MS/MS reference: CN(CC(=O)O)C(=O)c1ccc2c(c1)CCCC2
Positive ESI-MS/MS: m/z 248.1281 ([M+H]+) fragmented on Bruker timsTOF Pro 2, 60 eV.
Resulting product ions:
91.055 100 C7H7+
103.055 5 C8H7+
115.055 37 C9H7+
116.063 38 C9H8+
127.055 4 C10H7+
128.063 13 C10H8+
129.070 14 C10H9+
131.086 7 C10H11+
